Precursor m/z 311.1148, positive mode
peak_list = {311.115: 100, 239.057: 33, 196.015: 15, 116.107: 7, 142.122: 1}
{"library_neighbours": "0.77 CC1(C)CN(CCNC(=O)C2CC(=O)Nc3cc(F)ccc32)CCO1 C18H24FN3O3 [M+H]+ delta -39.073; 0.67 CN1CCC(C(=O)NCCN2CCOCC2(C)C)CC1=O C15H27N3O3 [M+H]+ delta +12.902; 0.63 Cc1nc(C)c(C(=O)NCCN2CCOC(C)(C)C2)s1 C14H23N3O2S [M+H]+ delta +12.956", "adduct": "[M+H]+", "formula": "C11H17F3N4OS", "smiles": "CC1(C)CN(CCNc2nc(C(F)(F)F)ns2)CCO1", "instrument": "Orbitrap ID-X", "collision_energy": "NCE 20%"}
